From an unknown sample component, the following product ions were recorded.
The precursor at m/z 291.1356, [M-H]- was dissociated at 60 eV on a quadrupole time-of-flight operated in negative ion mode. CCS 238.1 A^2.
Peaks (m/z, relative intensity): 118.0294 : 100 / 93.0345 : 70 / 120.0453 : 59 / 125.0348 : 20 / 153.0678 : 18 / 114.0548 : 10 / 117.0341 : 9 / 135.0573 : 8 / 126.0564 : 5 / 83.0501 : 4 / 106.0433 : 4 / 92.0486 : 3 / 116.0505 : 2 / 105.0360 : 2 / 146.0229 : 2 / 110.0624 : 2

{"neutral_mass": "292.1423", "precursor_ion": "C15H19N2O4-", "fragments": "120.0453 C7H6NO-; 118.0294 C7H4NO-; 93.0345 C6H5O-", "formula": "C15H20N2O4", "smiles": "COc1ccccc1CNC(=O)CN1CCCC1C(=O)O", "name": "1-({[(2-methoxyphenyl)methyl]carbamoyl}methyl)pyrrolidine-2-carboxylic acid"}
